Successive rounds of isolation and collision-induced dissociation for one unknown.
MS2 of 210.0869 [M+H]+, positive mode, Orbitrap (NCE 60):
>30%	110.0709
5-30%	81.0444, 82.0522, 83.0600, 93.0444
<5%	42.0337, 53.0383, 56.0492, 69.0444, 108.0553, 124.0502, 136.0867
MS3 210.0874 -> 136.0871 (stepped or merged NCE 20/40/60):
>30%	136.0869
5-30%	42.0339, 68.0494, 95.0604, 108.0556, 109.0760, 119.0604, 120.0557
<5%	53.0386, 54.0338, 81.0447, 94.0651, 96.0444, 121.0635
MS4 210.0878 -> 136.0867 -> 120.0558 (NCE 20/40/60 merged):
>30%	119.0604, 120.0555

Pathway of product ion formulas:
C9H12N3O3+ -(C2H2O3)-> C7H10N3+ -(CH4)-> C6H6N3+
{"formula": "C9H11N3O3", "smiles": "Cn1ccc(N2CC(C(=O)O)CC2=O)n1", "name": "1-(1-methyl-1H-pyrazol-3-yl)-5-oxopyrrolidine-3-carboxylic acid"}
